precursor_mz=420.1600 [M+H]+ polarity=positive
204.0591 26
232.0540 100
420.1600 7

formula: C21H21N7OS
precursor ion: C21H22N7OS+
smiles: O=C(NCc1cccc(Cn2cncn2)c1)C1CCCN1c1ncnc2sccc12
instrument: Orbitrap ID-X
collision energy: NCE 20
